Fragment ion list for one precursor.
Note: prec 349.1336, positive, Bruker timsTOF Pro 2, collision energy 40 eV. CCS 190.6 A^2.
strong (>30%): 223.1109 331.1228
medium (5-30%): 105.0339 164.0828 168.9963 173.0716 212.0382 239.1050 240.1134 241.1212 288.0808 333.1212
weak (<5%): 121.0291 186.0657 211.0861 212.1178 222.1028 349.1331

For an [M+H]+ ion, the uncharged species has mass 349.1336 - 1.0073 = 348.1263 Da.
Mass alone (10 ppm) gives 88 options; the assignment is C16H20N4O3S, error +2.0 ppm, RDBE 9.
Reading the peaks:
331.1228 C16H19N4O2S+, loss of water (H2O)
240.1134 C14H14N3O+, loss of C2H7NO2S
212.0382 C9H10NO3S+, loss of C7H11N3
168.9963 C7H5O3S+, loss of C9H16N4
164.0828 C8H10N3O+, loss of C8H11NO2S
The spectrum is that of N-(5-cyclopropyl-1-methyl-1H-pyrazol-3-yl)-3-(dimethylsulfamoyl)benzamide, C16H20N4O3S, SMILES CN(C)S(=O)(=O)c1cccc(C(=O)Nc2cc(C3CC3)n(C)n2)c1.
